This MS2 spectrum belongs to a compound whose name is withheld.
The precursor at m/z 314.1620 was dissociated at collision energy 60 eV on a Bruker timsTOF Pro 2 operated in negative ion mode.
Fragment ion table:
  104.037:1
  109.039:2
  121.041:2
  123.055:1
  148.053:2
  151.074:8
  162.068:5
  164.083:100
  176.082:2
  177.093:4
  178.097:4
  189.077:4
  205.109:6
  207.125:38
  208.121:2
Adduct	[M-H]-
Formula	C16H21N5O2
Name	2-(dimethylamino)-6-[1-(3-methyl-1H-pyrrole-2-carbonyl)pyrrolidin-3-yl]pyrimidin-4-ol
Smiles	Cc1cc[nH]c1C(=O)N1CCC(c2cc(O)nc(N(C)C)n2)C1
